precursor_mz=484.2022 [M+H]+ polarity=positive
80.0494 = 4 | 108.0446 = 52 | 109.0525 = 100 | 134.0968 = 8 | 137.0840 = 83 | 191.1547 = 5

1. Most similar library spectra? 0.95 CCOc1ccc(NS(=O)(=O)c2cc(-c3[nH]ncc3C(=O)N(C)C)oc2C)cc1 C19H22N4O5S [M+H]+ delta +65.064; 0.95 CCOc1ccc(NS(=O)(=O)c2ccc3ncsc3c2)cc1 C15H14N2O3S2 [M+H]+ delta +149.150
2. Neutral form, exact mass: 483.1940
3. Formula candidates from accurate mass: C20H38Cl2F3NO2S (-0.7 ppm), C14H34ClN5O11 (+1.2 ppm), C24H29N5O4S (+1.9 ppm), C15H35ClFN5O7S (+4.0 ppm); 125 CHNOPSFCl formulas within 5 ppm
4. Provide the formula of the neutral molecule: C24H29N5O4S
5. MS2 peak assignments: 191.1547 C12H19N2+; 137.0840 C8H11NO+; 134.0968 C9H12N+; 109.0525 C6H7NO+; 108.0446 C6H6NO+
6. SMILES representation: CCOc1ccc(NS(=O)(=O)c2cc(C(=O)N3CCN(c4cccc(C)c4)C(C)C3)n[nH]2)cc1
7. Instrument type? Orbitrap ID-X
8. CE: NCE 60%
